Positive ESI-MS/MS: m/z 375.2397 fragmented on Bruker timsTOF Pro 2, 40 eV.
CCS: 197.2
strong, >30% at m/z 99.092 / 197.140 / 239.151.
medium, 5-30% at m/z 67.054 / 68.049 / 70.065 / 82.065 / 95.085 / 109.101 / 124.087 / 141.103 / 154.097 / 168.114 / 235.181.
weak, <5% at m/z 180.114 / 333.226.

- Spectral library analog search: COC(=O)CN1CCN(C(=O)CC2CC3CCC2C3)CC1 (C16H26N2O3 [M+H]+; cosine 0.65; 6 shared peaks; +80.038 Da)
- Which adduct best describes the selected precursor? [M+H]+
- Proposed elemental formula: C20H30N4O3
- Annotate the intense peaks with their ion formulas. 239.151 C11H19N4O2+, 197.140 C9H17N4O+, 99.092 C5H11N2+
- Can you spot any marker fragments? 70.065 = pyrrolinium (proline/pyrrolidine immonium)
- Number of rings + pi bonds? 8
- Write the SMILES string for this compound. CCc1nc(CN(C(C)=O)C2CCN(C(=O)CC3CC4CCC3C4)C2)no1
